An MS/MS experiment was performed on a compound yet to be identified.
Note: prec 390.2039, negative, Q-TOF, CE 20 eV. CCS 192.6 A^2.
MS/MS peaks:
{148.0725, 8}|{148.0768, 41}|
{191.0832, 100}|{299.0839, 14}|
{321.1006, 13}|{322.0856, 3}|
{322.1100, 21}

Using [M+HCOO]-, the arithmetic 390.2039 - 44.9982 gives 345.2057 Da for M.
27 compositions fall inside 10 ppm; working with C19H27N3O3 (+1.3 ppm; RDBE 8).
Going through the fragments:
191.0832 C10H11N2O2-, loss of C10H17NO3
148.0768 C9H10NO-, loss of C11H18N2O4
Substructure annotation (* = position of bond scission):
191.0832 *NC(=O)NC1CCOc2ccccc21
148.0768 *NC1CCOc2ccccc21
The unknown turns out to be 1-[3-(azepan-1-yl)-3-oxopropyl]-3-(3,4-dihydro-2H-1-benzopyran-4-yl)urea; its formula is C19H27N3O3 and its SMILES is N1(C(=O)CCNC(=O)NC2CCOc3ccccc32)CCCCCC1.
